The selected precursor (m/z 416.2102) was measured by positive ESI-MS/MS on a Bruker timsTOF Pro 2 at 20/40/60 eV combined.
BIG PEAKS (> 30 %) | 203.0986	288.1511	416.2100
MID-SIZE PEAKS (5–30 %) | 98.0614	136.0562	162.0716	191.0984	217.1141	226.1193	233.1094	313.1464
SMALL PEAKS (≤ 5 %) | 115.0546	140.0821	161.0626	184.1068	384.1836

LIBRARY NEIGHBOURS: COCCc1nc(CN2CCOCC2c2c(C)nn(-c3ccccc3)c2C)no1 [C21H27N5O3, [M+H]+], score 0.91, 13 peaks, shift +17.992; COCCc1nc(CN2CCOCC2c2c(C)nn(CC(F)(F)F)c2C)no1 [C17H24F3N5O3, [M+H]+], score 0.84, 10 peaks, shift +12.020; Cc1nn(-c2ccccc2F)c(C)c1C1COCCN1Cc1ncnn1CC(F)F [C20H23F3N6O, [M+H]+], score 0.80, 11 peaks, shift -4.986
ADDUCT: [M+H]+
CANDIDATE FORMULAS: C21H26FN5O3 (+2.3 ppm), C15H28F3N5O5 (-3.2 ppm), C16H35ClN3O5P (+6.4 ppm); 86 CHNOPSFCl formulas within 10 ppm
FORMULA: C21H26FN5O3
SMILES: COCCc1nc(CN2CCOCC2c2c(C)nn(-c3ccccc3F)c2C)no1
